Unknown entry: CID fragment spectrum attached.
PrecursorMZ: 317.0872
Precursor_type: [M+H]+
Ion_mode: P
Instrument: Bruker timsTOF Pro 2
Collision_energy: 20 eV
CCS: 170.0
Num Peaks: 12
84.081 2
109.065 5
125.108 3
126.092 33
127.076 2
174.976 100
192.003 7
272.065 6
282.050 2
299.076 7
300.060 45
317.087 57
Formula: C14H15ClF2N2O2
Smiles: CC1(C)NC(=O)CCC1NC(=O)c1cc(F)c(Cl)cc1F
Name: 4-chloro-N-(2,2-dimethyl-6-oxopiperidin-3-yl)-2,5-difluorobenzamide
